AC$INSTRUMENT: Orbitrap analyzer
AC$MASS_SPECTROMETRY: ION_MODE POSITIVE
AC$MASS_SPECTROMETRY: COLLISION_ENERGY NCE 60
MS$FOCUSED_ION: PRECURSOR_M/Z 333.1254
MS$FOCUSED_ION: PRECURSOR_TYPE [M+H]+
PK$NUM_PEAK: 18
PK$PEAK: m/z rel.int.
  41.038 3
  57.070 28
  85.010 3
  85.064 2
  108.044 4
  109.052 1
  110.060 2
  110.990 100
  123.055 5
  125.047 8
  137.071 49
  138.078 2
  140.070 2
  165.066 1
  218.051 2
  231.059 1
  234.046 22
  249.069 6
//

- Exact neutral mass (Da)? 332.1195
- Looking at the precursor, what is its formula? C17H21N2O3S+
- Annotate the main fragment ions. 249.069 C12H13N2O2S+; 234.046 C11H10N2O2S+; 137.071 C7H9N2O+; 110.990 C5H3OS+; 85.010 C4H5S+; 57.070 C4H9+
- Identify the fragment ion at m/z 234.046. C11H10N2O2S+
- Proposed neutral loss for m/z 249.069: C5H8O
- Marker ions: 57.070 = butyl cation
- Identify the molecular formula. C17H20N2O3S
- From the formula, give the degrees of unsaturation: 9
- What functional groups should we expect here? amide; methoxy; benzene ring; thiophene
- Enter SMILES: N(C(=O)CCCC)c1ccc(NC(=O)c2cccs2)cc1OC
